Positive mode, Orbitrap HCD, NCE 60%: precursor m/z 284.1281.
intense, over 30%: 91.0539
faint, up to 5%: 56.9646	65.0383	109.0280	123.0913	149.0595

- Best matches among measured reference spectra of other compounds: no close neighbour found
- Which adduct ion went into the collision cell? [M+H]+
- Which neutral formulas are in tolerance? C17H17NO3 (-0.1 ppm), C8H19FN5O3P (-0.5 ppm), C9H19ClFN5O2 (-1.1 ppm), C11H23Cl2N3O (-3.5 ppm); 15 CHNOPSFCl formulas within 5 ppm
- What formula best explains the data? C17H17NO3
- Annotated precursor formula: C17H18NO3+
- Major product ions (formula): 91.0539 C7H7+; 65.0383 C5H5+
- Give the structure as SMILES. O=C(NCc1ccccc1)C1Oc2ccccc2OC1C
